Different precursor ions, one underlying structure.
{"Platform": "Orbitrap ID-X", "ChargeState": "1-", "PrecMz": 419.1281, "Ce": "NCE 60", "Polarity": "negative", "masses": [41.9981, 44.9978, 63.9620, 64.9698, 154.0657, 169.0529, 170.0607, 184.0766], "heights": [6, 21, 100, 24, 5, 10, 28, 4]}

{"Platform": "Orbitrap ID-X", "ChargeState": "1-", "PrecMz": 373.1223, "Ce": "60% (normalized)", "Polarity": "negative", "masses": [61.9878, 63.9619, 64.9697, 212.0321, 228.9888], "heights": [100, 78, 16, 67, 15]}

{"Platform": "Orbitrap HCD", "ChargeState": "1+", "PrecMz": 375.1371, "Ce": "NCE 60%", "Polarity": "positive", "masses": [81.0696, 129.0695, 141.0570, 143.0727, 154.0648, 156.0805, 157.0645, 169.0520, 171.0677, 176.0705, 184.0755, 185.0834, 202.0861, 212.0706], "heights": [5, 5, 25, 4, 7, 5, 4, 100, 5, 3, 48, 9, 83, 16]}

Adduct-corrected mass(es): 374.1299 from 419.1281 as [M+HCOO]-; 374.1296 from 373.1223 as [M-H]-; 374.1298 from 375.1371 as [M+H]+.
- Which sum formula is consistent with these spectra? C19H22N2O4S
- Annotate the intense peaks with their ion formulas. from the [M+HCOO]- precursor, 170.0607 C11H8NO-; 154.0657 C11H8N-; 64.9698 HO2S-; 63.9620 O2S-; 41.9981 CNO-
- Write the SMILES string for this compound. C1CS(=O)(=O)CCC1CNC(=O)c1cncc(-c2ccc(OC)cc2)c1
